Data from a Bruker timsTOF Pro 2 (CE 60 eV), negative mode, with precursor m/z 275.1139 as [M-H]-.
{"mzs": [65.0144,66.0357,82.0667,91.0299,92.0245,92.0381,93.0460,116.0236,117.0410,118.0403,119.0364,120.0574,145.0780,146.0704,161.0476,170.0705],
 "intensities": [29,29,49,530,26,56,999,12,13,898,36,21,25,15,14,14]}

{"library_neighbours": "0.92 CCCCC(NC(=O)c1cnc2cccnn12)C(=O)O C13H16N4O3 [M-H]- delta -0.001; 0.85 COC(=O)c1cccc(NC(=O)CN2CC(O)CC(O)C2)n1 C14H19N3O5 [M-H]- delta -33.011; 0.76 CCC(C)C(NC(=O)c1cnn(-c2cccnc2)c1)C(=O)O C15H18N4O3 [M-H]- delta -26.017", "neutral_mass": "276.1222", "candidate_formulas": "C8H16F4N4O2 (+0.9 ppm), C11H18F2N4S (-3.1 ppm), C13H16N4O3 (-3.9 ppm), C9H12N10O (+5.9 ppm), C11H21N2O4P (-9.8 ppm); 18 CHNOPSFCl formulas within 10 ppm", "formula": "C13H16N4O3", "groups": "carboxylic acid; amide; imidazole", "smiles": "CC(C)CC(NC(=O)c1cnc2cccnn12)C(=O)O", "name": "(2S)-2-({imidazo[1,2-b]pyridazin-3-yl}formamido)-4-methylpentanoic acid"}
